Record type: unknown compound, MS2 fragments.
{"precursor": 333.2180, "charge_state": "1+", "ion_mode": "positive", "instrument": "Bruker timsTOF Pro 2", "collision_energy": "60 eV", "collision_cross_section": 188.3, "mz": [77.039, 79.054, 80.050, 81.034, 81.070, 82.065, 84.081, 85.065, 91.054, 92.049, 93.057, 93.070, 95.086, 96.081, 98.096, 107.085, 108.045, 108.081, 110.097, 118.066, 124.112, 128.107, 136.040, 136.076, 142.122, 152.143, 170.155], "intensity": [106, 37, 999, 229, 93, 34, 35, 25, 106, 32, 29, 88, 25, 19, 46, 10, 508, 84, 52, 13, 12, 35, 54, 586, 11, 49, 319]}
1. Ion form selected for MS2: [M+H]+
2. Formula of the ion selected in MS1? C19H29N2O3+
3. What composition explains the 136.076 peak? C8H10NO+
4. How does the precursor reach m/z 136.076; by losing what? C11H19NO2
5. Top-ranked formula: C19H28N2O3
6. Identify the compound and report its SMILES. CCOc1cccc(CC(=O)N2CCC(C3CCCCO3)CC2)n1
